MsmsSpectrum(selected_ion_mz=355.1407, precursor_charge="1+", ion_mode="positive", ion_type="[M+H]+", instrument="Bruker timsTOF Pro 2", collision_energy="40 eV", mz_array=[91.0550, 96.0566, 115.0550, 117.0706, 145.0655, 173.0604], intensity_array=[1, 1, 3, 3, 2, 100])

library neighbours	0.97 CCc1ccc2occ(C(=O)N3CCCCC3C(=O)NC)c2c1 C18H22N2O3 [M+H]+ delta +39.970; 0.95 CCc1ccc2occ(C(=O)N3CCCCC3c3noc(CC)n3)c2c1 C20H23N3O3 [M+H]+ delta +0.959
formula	C18H18N4O4
precursor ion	C18H19N4O4+
fragments	173.0604 C11H9O2+; 117.0706 C9H9+
smiles	c1(C)cc2c(C(=O)N3Cc4nnc(C)n4CC3C(=O)O)coc2cc1C
